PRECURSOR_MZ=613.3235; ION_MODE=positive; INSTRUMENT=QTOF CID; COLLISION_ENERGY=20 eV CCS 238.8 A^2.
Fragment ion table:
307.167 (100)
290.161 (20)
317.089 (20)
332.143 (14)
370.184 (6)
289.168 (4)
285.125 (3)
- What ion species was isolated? [2M+H]+
- Neutral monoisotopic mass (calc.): 306.1580
- Based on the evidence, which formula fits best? C16H22N2O4
- Annotated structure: O=C(c1ccc(C(=O)OC)[nH]1)N1CCC2(O)CCCCC2C1
